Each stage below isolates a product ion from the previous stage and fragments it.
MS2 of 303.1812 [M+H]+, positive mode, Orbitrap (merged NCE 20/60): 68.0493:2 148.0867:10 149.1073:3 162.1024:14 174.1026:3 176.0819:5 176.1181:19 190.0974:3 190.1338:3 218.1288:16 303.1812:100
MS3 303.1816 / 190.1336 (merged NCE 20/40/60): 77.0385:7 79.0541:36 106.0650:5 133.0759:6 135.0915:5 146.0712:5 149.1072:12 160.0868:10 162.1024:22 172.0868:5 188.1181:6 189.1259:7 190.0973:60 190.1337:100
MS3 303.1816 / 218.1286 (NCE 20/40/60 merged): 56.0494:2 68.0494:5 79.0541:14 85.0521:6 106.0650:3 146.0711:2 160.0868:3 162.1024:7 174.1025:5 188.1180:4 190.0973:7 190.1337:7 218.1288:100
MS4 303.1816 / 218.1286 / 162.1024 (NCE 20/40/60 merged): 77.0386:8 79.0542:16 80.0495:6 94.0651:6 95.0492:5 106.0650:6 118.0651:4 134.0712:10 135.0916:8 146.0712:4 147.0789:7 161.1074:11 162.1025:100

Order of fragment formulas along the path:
C16H23N4O2+, minus C5H7NO2 gives C11H16N3+
C16H23N4O2+, minus C4H7NO gives C12H16N3O+, minus C3H4O gives C9H12N3+
{"formula": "C16H22N4O2", "smiles": "O=C(NC1CC1)C1CN(c2ncnc3c2CCCC3)CCO1"}
